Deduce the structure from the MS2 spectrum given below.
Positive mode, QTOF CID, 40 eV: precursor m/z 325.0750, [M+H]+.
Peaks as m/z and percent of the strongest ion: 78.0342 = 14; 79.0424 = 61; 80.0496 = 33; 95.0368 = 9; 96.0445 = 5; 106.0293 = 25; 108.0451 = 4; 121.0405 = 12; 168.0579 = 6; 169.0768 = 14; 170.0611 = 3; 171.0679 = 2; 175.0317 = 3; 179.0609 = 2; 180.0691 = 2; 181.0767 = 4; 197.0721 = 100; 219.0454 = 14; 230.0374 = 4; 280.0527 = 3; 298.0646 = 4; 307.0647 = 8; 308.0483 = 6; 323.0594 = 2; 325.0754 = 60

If [M+H]+ is correct, the neutral compound is 325.0750 - 1.0073 = 324.0677 Da.
Within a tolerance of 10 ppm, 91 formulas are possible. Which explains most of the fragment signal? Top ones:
C9H15ClFN6O2P +3.3 ppm, 100%
C18H13ClN2O2 +3.6 ppm, 100%
C9H9FN10OS +3.6 ppm, 100%
C17H13N2O3P +4.1 ppm, 100%
Fragment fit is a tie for C18H13ClN2O2 and C17H13N2O3P. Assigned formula C18H13ClN2O2 (+3.6 ppm, RDBE 13).
What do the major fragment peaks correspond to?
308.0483 C18H11ClNO2+, loss of ammonia (H3N)
307.0647 C18H12ClN2O+, loss of water (H2O)
230.0374 C13H9ClNO+, loss of C5H5NO
169.0768 C11H9N2+, loss of C7H5ClO2
121.0405 C6H5N2O+, loss of C12H9ClO
106.0293 C6H4NO+, loss of C12H10ClNO
80.0496 C5H6N+, loss of C13H8ClNO2
79.0424 C5H5N+, loss of C13H9ClNO2
78.0342 C5H4N+, loss of C13H10ClNO2
Bond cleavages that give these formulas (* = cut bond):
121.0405 *NC(=O)c1cccnc1
106.0293 *C(=O)c1cccnc1
80.0496 *c1cccnc1
79.0424 *c1cccnc1
The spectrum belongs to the C18H13ClN2O2 compound c1(Oc2ccccc2Cl)ccc(NC(=O)c2cccnc2)cc1.
